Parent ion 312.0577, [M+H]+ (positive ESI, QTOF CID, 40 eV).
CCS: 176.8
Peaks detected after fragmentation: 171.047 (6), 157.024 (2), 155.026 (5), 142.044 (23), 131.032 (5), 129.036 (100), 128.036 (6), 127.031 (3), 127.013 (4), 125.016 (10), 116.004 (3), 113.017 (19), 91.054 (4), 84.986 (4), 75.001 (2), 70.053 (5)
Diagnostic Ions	125.016 = chlorobenzyl
Formula	C13H14ClN3O2S
Smiles	CCc1nnc(NC(=O)COc2ccc(Cl)c(C)c2)s1
